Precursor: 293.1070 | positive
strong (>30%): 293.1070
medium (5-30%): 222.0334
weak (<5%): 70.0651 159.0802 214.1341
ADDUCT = [M+H]+
CANDIDATE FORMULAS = C21H12N2 (-1.1 ppm), C13H16N4O2S (+1.1 ppm), C11H21N2O3PS (-4.5 ppm); 19 CHNOPSFCl formulas within 5 ppm
FORMULA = C13H16N4O2S
SMILES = Cc1ccnc(-n2cc(S(=O)(=O)NC3(C)CC3)cn2)c1
INSTRUMENT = Orbitrap ID-X
COLLISION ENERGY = 15% (normalized)
